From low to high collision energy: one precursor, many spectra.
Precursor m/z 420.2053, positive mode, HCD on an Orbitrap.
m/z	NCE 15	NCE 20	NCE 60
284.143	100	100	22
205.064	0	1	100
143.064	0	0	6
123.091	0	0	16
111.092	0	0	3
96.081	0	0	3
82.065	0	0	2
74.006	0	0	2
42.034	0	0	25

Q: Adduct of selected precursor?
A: [M+H]+
Q: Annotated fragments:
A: 284.143 C13H22N3O2S+, 123.091 C7H11N2+, 42.034 C2H4N+
Q: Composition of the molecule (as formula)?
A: C20H29N5O3S
Q: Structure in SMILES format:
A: CC(C)c1nc(S(=O)(=O)N2CCC(COc3cc4c(nn3)CCC4)CC2)cn1C
